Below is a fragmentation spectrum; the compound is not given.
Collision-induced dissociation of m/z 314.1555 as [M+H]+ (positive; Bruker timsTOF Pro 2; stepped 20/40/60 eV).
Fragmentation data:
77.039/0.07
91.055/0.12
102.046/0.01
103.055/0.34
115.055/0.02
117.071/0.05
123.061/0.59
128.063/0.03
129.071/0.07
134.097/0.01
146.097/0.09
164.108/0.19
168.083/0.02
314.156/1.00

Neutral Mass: 313.1478
Precursor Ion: C19H21FNO2+
Fragments: 123.061 C8H8F+
Formula: C19H20FNO2
Rdbe: 10
Smiles: CC(C(=O)N1CC(CO)(c2ccccc2)C1)c1ccccc1F
